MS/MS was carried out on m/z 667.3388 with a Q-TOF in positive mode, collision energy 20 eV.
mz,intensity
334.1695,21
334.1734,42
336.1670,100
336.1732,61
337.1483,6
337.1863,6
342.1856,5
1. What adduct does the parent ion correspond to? [2M+H]+
2. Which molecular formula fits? C18H21F2N3O
